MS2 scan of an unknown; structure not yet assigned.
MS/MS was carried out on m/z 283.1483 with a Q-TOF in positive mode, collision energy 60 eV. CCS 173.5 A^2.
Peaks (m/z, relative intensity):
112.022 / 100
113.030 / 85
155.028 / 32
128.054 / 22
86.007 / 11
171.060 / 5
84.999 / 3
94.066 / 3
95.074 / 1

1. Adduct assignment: [M+H]+
2. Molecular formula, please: C14H22N2O2S
3. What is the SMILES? CC(C)c1ncc(C(=O)NC2(CC)CCOCC2)s1
